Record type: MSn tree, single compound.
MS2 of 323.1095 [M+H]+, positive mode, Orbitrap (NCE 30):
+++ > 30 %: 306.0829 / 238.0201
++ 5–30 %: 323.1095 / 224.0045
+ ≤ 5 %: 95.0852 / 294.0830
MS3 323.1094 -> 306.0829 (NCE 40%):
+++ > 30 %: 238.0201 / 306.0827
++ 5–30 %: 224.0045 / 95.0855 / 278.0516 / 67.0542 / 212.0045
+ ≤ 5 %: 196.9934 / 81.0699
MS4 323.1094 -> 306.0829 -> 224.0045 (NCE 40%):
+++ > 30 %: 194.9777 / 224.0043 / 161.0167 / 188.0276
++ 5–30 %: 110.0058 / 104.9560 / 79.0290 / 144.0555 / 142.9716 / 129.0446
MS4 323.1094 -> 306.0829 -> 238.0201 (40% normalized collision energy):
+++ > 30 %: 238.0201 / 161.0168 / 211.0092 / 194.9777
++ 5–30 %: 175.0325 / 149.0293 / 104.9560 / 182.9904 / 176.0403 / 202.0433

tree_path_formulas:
C15H20ClN4S+ -(H3N)-> C15H17ClN3S+ -(C6H10)-> C9H7ClN3S+
C15H20ClN4S+ -(H3N)-> C15H17ClN3S+ -(C5H8)-> C10H9ClN3S+
1. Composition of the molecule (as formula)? C15H19ClN4S
2. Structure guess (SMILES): n1nc(N2CCCC(C(C)N)C2)ccc1-c1ccc(Cl)s1
